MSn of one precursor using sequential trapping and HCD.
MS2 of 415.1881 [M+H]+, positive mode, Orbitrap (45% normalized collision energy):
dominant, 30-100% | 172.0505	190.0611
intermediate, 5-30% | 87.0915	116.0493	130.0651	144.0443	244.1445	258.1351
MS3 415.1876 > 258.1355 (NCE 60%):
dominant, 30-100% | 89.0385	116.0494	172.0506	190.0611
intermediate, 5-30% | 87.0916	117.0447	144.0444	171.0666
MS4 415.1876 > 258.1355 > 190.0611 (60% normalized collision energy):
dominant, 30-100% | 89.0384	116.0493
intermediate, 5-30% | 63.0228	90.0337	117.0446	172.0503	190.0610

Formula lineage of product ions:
C23H23N6O2+ -(C10H7NO)-> C13H16N5O+
FORMULA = C23H22N6O2
NAME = 2-(1H-INDOL-3-YL)-1-{4-[5-(PYRIDIN-4-YL)-1H-PYRAZOLE-3-CARBONYL]PIPERAZIN-1-YL}ETHAN-1-ONE
SMILES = O=C(Cc1c[nH]c2ccccc12)N1CCN(C(=O)c2cc(-c3ccncc3)n[nH]2)CC1
